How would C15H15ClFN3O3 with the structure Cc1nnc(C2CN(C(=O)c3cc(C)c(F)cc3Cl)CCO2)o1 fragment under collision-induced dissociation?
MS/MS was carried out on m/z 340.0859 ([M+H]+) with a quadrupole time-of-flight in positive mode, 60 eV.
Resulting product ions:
M/Z, Abundance
83.029, 6
107.030, 31
116.991, 8
143.007, 100
171.002, 48
